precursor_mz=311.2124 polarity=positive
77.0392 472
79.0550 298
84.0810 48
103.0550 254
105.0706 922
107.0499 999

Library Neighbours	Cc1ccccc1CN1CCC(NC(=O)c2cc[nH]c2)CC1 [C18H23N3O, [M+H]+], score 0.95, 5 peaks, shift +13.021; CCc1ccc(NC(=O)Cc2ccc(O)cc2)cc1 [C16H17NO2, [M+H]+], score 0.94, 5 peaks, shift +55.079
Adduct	[M+H]+
Formula	C20H26N2O
Fragments	107.0499 C7H7O+; 105.0706 C8H9+; 103.0550 C8H7+; 84.0810 C5H10N+; 79.0550 C6H7+; 77.0392 C6H5+
Name	3-[({[1-(2-phenylethyl)pyrrolidin-3-yl]methyl}amino)methyl]phenol
Smiles	Oc1cccc(CNCC2CCN(CCc3ccccc3)C2)c1
Instrument	Bruker timsTOF Pro 2
Collision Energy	60 eV
Ccs	170.4
